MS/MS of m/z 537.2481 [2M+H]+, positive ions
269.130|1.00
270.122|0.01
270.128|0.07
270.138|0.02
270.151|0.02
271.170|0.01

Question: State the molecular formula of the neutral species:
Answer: C16H16N2O2
Question: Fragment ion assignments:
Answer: 269.130 C16H17N2O2+
Question: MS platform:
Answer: Bruker timsTOF Pro 2
Question: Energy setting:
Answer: 20 eV
Question: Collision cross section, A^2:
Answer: 240.8
